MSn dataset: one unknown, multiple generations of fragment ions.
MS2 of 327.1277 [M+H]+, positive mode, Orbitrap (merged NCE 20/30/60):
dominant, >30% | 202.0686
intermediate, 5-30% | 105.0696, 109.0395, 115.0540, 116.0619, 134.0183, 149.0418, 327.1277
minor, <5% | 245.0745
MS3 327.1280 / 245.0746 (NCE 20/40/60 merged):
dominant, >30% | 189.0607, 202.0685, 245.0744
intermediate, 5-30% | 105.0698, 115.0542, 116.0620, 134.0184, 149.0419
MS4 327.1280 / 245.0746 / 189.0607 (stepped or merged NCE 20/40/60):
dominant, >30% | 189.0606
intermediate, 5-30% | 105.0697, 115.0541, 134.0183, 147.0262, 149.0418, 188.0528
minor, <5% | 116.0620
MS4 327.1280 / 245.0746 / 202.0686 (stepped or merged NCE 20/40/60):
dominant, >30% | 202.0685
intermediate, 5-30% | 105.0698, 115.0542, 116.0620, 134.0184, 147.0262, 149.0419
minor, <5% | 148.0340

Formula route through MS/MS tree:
C17H19N4OS+, minus C4H6N2 gives C13H13N2OS+, minus C2H2NO gives C11H11NS+
C17H19N4OS+, minus C4H6N2 gives C13H13N2OS+, minus CHNO gives C12H12NS+
{"formula": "C17H18N4OS", "smiles": "Cc1sc(CCNC(=O)c2ccnn2C)nc1-c1ccccc1"}
